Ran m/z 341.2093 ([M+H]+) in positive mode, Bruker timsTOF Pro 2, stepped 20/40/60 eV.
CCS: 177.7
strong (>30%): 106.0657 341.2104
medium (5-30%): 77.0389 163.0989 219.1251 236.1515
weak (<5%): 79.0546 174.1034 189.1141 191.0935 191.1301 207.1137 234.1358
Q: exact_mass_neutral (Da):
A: 340.2012
Q: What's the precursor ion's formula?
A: C18H25N6O+
Q: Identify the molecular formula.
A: C18H24N6O
Q: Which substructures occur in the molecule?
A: amide, secondary amine, aniline nitrogen, pyridine, pyrrolidine, pyrimidine
Q: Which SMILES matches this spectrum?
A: c1cc(CNC2CCN(c3nc(C(N)=O)nc(C)c3C)C2)cnc1C
Q: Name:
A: 4,5-dimethyl-6-[(3R)-3-{[(6-methylpyridin-3-yl)methyl]amino}pyrrolidin-1-yl]pyrimidine-2-carboxamide
